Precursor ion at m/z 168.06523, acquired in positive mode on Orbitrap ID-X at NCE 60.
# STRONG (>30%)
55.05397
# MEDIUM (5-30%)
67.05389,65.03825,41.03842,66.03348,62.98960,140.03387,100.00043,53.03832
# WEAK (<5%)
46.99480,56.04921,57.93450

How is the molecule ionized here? [M+H]+. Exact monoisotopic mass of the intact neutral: 167.0582. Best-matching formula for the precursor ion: C8H10NO3+. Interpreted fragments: 66.03348 C4H4N+, 55.05397 C4H7+, 41.03842 C3H5+. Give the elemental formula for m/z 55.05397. C4H7+. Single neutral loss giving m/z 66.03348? C4H6O3. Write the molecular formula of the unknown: C8H9NO3. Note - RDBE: 5. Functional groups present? carboxylic acid. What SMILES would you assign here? O=C(O)c1coc(C2CCC2)n1.
